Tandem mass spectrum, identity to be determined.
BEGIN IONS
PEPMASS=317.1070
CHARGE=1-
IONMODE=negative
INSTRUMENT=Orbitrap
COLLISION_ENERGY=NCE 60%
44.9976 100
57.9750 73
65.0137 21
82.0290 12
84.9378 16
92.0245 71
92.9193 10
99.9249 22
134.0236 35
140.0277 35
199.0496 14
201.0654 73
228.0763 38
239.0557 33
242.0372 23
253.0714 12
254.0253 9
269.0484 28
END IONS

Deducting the [M-H]- adduct from the precursor gives 317.1070 + 1.0073 = 318.1143 Da.
How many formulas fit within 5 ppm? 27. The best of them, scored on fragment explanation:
C12H16F2N4O4 +1.0 ppm, 52%
C15H18N4O2S -2.4 ppm, 92%
C7H17ClF2N8O2 +3.7 ppm, 59%
C15H15FN4O3 +4.6 ppm, 69%
In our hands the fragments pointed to C15H18N4O2S: -2.4 ppm, RDBE 9.
How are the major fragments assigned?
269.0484 C13H9N4OS-, loss of C2H8O
253.0714 C13H9N4O2-, loss of C2H8S
140.0277 C5H6N3S-, loss of C10H11NO2
Final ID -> COc1ccc(NC(C)=O)cc1Nc1nc(SC)ncc1C | C15H18N4O2S
